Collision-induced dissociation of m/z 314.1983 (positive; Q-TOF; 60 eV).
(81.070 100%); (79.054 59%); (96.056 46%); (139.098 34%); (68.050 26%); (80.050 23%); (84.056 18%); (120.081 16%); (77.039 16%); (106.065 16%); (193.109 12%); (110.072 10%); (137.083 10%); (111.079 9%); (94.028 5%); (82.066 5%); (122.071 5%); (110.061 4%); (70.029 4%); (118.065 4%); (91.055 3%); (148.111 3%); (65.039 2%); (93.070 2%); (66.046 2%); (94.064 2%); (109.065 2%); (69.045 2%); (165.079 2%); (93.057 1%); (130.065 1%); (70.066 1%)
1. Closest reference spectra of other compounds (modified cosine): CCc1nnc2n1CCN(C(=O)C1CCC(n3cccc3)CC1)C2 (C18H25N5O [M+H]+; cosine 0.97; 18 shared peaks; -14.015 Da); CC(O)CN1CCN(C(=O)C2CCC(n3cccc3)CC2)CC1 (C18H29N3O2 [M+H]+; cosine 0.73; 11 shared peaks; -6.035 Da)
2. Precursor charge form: [M+H]+
3. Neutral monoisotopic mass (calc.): 313.1903
4. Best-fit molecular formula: C17H23N5O
5. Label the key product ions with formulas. 139.098 C6H11N4+, 96.056 C4H6N3+, 81.070 C6H9+, 79.054 C6H7+, 68.050 C4H6N+
6. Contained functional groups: amide
7. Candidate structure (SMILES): Cc1nnc2n1CCN(C(=O)C1CCC(n3cccc3)CC1)C2
